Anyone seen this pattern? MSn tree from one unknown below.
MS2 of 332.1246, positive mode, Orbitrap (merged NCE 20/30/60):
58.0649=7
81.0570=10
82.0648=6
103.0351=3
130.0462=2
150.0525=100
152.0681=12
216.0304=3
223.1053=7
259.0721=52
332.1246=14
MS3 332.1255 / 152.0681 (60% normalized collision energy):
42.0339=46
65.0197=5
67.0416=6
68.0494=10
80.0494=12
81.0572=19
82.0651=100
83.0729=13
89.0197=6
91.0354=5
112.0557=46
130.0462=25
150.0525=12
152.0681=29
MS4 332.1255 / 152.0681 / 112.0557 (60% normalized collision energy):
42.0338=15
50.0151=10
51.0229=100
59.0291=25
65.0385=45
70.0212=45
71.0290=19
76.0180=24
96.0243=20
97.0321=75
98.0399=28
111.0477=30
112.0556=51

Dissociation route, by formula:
C11H21F3N3O3S+, minus C5H12N2O3S gives C6H9F3N+, minus F2H2 gives C6H7FN+
ADDUCT: [M+H]+
FORMULA: C11H20F3N3O3S
SMILES: CCNC(=O)CN1CC(C(F)(F)F)C(S(=O)(=O)N(C)C)C1
